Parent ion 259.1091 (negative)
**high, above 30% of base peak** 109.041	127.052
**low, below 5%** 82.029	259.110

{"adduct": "[M-H]-", "neutral_mass": "260.1161", "formula": "C14H16N2O3", "fragments": "127.052 C5H7N2O2-; 109.041 C5H5N2O-", "smiles": "O=C1CCC(NC(=O)CCc2ccccc2)C(=O)N1", "name": "N-[(3S)-2,6-dioxopiperidin-3-yl]-3-phenylpropanamide", "instrument": "Bruker timsTOF Pro 2", "collision_energy": "stepped 20/40/60 eV", "ccs": "164.9"}
